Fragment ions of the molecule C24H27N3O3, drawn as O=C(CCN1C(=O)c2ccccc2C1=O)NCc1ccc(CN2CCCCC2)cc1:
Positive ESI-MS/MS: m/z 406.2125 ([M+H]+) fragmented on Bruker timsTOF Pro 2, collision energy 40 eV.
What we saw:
| No. | mass/charge | Abund [%] | assignment |
| ----- | ----- | ----- | ----- |
| 1 | 119.0732 | 5 | C8H9N+ |
| 2 | 120.0811 | 7 | C8H10N+ |
| 3 | 156.0813 | 4 | C11H10N+ |
| 4 | 160.0400 | 100 | C9H6NO2+ |
| 5 | 174.0919 | 6 | C11H12NO+ |
| 6 | 202.0507 | 45 | C11H8NO3+ |
| 7 | 303.1132 | 5 | C19H15N2O2+ |
| 8 | 321.1238 | 10 | C19H17N2O3+ |
CCS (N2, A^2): 189.5
